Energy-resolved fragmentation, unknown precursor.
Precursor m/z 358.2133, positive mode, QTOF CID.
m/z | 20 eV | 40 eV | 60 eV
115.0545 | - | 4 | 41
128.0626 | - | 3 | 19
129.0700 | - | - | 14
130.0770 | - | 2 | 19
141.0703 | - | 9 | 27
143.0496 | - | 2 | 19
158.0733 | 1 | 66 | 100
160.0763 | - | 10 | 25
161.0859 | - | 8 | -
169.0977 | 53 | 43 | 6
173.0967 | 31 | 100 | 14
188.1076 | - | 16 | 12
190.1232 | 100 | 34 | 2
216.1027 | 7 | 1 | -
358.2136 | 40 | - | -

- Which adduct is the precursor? [M+H]+
- Assign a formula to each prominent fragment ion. 190.1232 C12H16NO+, 188.1076 C12H14NO+, 173.0967 C12H13O+, 169.0977 C8H13N2O2+, 160.0763 C10H10NO+, 143.0496 C10H7O+, 141.0703 C11H9+, 130.0770 C10H10+
- What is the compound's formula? C20H27N3O3
- Suggested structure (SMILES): COc1ccc2c(c1)C1(CC1)CN(C(=O)NCC1CCN(C)C(=O)C1)C2
